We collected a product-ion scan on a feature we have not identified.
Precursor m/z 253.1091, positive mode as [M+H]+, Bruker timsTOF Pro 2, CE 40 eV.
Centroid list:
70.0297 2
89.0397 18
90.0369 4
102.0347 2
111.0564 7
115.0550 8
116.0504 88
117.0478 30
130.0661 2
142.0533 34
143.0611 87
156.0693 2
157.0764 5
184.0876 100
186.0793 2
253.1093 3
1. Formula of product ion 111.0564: C5H7N2O+
2. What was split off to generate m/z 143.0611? C5H6N2O
3. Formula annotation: C14H12N4O
4. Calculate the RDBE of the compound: 11
5. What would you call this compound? 2-methyl-4-[4-(1H-pyrazol-1-yl)phenoxy]pyrimidine
6. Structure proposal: c1cnn(-c2ccc(Oc3ccnc(C)n3)cc2)c1
